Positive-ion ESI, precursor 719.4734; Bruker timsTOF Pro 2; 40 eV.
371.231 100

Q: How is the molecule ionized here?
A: [2M+Na]+
Q: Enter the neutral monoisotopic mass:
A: 348.2413
Q: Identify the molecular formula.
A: C20H32N2O3
Q: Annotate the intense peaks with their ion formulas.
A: 371.231 C20H32N2NaO3+
